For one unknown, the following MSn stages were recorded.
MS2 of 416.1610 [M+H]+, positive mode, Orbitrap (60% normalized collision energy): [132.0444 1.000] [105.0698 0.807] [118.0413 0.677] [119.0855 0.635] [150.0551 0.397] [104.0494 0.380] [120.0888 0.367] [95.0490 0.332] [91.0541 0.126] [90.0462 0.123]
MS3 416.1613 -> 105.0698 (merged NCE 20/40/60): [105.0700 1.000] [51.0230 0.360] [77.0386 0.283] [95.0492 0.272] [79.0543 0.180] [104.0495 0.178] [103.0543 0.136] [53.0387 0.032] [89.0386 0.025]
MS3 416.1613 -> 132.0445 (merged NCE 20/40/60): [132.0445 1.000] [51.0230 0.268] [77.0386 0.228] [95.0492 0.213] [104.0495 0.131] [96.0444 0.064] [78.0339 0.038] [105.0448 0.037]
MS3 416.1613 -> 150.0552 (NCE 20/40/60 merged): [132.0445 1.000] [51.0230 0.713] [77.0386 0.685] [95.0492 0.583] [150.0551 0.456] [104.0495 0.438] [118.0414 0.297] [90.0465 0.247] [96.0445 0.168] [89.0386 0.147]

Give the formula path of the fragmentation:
C24H22N3O4+ -(C16H13N3O4)-> C8H9+
C24H22N3O4+ -(C16H16N2O3)-> C8H6NO+
C24H22N3O4+ -(C16H14N2O2)-> C8H8NO2+
What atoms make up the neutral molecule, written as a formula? C24H21N3O4. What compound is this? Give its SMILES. c1ccc(CCn2c(=O)c3ccccc3n(Cc3ccc(C(=O)NO)cc3)c2=O)cc1.
